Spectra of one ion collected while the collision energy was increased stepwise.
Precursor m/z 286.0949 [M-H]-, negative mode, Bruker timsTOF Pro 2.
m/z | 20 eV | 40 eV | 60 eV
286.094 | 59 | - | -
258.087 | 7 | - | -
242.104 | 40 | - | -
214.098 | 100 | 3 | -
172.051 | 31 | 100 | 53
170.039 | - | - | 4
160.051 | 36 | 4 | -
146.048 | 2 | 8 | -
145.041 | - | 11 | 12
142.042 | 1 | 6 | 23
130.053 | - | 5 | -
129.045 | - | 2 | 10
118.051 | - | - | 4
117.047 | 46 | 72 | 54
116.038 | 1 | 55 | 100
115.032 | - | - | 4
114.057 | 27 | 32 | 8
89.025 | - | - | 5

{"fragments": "242.104 C12H12N5O-; 114.057 C5H8NO2-", "formula": "C13H13N5O3", "smiles": "O=C(O)C1CCN(C(=O)c2ccc(-n3cnnn3)cc2)C1", "name": "1-[4-(1H-1,2,3,4-tetrazol-1-yl)benzoyl]pyrrolidine-3-carboxylic acid"}
